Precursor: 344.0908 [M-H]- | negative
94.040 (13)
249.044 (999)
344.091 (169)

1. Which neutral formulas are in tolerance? C19H14F3NO2 (+1.2 ppm), C16H16ClN5O2 (-3.4 ppm), C8H18F2N7O2PS (+9.4 ppm); 81 CHNOPSFCl formulas within 10 ppm
2. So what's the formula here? C16H16ClN5O2
3. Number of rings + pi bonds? 11
4. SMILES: CC(NC(=O)CCc1ncc(-c2ccc(Cl)cc2)o1)c1nc[nH]n1
5. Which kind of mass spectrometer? Bruker timsTOF Pro 2
6. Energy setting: 20 eV
7. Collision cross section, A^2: 189.4
